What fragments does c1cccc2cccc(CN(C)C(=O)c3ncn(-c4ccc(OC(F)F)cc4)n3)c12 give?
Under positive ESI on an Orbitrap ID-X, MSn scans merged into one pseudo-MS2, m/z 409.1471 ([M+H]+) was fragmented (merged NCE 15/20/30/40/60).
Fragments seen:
141.070 -> 1000 "C11H9+",
115.054 -> 675,
89.039 -> 102,
65.039 -> 68 "C5H5+",
91.054 -> 63 "C7H7+",
63.023 -> 55 "C5H3+"
